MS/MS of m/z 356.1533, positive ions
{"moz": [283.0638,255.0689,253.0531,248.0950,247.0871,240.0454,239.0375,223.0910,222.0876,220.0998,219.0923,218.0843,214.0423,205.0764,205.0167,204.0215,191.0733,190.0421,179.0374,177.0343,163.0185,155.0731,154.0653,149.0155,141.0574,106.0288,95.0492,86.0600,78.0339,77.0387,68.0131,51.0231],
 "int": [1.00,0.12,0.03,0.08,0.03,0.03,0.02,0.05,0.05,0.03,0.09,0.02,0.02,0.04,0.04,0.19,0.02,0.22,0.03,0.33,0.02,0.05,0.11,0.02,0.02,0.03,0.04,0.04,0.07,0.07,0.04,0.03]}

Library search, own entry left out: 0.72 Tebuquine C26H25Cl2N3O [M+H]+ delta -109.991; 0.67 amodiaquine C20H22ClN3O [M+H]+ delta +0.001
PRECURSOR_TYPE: [M+H]+
Formulas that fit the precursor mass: C20H22ClN3O (+2.5 ppm), C11H23F5N3O2P (+3.4 ppm), C10H19F6N5O2 (+4.9 ppm); 28 CHNOPSFCl formulas within 5 ppm
Chemical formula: C20H22ClN3O
Annotated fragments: 283.0638 C16H12ClN2O+, 255.0689 C15H12ClN2+, 247.0871 C16H11N2O+, 219.0923 C15H11N2+, 205.0764 C14H9N2+, 95.0492 C6H7O+, 78.0339 C5H4N+, 77.0387 C6H5+
Which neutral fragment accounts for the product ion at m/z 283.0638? C4H11N
Characteristic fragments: 77.0387 = phenyl
Substructure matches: phenol; secondary amine; aniline nitrogen; benzene ring; pyridine; aryl chloride
Compound: N-tert-butyl isoquine
What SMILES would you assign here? CC(C)(C)NCc1ccc(Nc2ccnc3cc(Cl)ccc23)cc1O
MS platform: Orbitrap ID-X, MSn scans merged into one pseudo-MS2
CE: NCE 20/30/40/60 merged
